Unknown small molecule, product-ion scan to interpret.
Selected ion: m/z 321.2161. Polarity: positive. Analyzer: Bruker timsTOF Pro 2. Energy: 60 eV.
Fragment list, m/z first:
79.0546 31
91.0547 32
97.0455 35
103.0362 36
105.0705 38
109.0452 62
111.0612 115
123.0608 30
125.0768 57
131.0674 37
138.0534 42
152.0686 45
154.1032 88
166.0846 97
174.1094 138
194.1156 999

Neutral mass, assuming [M+H]+: 321.2161 - 1.0073 = 320.2088 Da.
Considering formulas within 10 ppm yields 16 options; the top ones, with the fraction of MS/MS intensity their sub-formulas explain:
C16H27F3N2O +4.0 ppm, 91%
C14H24N8O +4.7 ppm, 79%
C14H32N4S2 +6.2 ppm, 63%
Discriminating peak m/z 154.1032: C16H27F3N2O explains as C9H13FN+; C14H24N8O has no candidate.
Assigned: C16H27F3N2O; ppm error +4.0; rings + double bonds 3.
Interpreting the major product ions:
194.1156 C9H15F3N+, loss of C7H13NO
174.1094 C9H14F2N+, loss of C7H14FNO
166.0846 C7H11F3N+, loss of C9H17NO
154.1032 C9H13FN+, loss of C7H15F2NO
152.0686 C6H9F3N+, loss of C10H19NO
138.0534 C5H7F3N+, loss of C11H21NO
131.0674 C7H9F2+, loss of C9H19FN2O
103.0362 C5H5F2+, loss of C11H23FN2O
91.0547 C7H7+, loss of C9H21F3N2O
The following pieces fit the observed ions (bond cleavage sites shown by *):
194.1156 *CN1CCC(C(F)(F)F)C(C)(C)C1
The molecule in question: N-cyclohexyl-2-[3,3-dimethyl-4-(trifluoromethyl)piperidin-1-yl]acetamide (C16H27F3N2O), SMILES CC1(C)CN(CC(=O)NC2CCCCC2)CCC1C(F)(F)F.
